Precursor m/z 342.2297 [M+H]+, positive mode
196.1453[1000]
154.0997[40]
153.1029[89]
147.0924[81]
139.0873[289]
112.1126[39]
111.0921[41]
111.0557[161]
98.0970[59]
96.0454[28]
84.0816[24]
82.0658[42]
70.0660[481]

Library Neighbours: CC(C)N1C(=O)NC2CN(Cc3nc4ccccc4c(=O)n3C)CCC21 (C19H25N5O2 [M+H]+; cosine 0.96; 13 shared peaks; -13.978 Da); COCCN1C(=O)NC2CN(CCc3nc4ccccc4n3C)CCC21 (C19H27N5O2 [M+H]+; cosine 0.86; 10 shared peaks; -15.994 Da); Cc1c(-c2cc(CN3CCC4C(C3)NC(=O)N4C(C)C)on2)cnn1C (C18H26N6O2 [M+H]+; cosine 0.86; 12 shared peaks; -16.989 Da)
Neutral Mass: 341.2216
Candidate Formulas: C16H28FN5O2 (-0.8 ppm), C19H27N5O (+2.5 ppm), C16H31N5OS (-7.4 ppm), C13H32ClN5O3 (+9.0 ppm); 17 CHNOPSFCl formulas within 10 ppm
Formula: C19H27N5O
Fragments: 196.1453 C10H18N3O+; 153.1029 C8H13N2O+; 147.0924 C9H11N2+; 139.0873 C7H11N2O+; 111.0557 C5H7N2O+; 98.0970 C6H12N+; 82.0658 C5H8N+; 70.0660 C4H8N+
Groups: tertiary amine, urea, benzene ring, piperidine, imidazole
Smiles: CC(C)N1C(=O)NC2CN(CCc3nc4ccccc4n3C)CCC21
Instrument: Bruker timsTOF Pro 2
Collision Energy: 40 eV
Ccs: 177.8
